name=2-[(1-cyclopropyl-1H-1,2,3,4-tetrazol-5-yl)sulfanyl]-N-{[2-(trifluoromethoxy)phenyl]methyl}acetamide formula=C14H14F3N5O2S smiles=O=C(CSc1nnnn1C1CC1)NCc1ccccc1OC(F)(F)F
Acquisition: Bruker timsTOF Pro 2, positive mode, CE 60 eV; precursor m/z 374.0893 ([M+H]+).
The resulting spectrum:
83.0292  15 / 109.0451  100 / 175.0369  6 [C8H6F3O+]
